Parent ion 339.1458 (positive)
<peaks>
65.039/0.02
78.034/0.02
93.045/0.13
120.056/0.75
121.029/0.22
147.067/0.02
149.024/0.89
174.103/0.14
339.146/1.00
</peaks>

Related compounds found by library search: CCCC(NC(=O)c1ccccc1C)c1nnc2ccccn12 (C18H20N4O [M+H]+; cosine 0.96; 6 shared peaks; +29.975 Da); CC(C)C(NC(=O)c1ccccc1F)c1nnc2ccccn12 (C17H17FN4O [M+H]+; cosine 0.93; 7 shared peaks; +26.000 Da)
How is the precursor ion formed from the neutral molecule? [M+H]+
What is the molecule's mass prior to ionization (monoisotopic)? 338.1379
Molecular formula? C18H18N4O3
Top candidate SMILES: CC(C)C(NC(=O)c1ccc2c(c1)OCO2)c1nnc2ccccn12
MS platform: Bruker timsTOF Pro 2
CE: 20/40/60 eV combined
CCS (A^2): 183.5
